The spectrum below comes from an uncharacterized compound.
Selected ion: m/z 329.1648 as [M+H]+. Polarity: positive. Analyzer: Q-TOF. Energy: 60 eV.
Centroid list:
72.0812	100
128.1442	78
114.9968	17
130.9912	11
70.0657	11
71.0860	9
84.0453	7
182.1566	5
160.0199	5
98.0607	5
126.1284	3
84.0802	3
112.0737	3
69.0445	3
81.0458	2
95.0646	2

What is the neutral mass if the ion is [M+H]+? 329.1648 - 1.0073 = 328.1575 Da.
42 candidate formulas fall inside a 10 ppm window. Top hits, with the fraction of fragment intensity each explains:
C14H24N4O3S +1.9 ppm, 89%
C13H26ClFN2O4 +3.1 ppm, 87%
C9H22F2N8OS -9.2 ppm, 87%
Result: C14H24N4O3S explains the most MS/MS signal at +1.9 ppm, RDBE 5.
Major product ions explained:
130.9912 C3H3N2O2S+, loss of C11H22N2O
128.1442 C8H18N+, loss of C6H7N3O3S
114.9968 C3H3N2OS+, loss of C11H22N2O2
72.0812 C4H10N+, loss of C10H15N3O3S
70.0657 C4H8N+, loss of C10H17N3O3S
Observed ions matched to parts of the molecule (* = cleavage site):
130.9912 *n1cc(S(*)(=O)=O)cn1
128.1442 *N(CCC(C)C)C1CC1
72.0812 *CN(*)C1CC1
70.0657 *CN(*)C1CC1
The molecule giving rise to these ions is C1CC1N(CCC(C)C)C(=O)CCn1cc(S(N)(=O)=O)cn1 (C14H24N4O3S).
